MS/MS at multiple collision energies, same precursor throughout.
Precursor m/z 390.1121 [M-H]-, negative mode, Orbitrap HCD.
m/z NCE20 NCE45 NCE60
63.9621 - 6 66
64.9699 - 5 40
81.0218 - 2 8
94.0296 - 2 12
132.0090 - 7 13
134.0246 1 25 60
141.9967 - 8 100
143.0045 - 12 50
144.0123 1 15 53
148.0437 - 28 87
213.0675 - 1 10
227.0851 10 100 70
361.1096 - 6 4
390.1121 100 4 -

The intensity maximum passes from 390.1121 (C18H20N3O5S-) at low energy to 141.9967 (C5H4NO2S-) at high energy.
{"formula": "C18H21N3O5S", "smiles": "Cn1cc(S(=O)(=O)N2CCCCC2)cc1C(=O)Nc1ccc2c(c1)OCO2"}
